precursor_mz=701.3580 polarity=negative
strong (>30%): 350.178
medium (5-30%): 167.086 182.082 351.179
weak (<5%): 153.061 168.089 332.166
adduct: [2M-H]-
formula: C22H25NO3
fragments: 350.178 C22H24NO3-, 182.082 C9H12NO3-, 167.086 C13H11-
name: 4-[(2,2-diphenylethyl)carbamoyl]cyclohexane-1-carboxylic acid
smiles: C(=O)(O)C1CCC(C(=O)NCC(c2ccccc2)c2ccccc2)CC1
instrument: Bruker timsTOF Pro 2
collision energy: 20/40/60 eV combined
ccs: 278.2
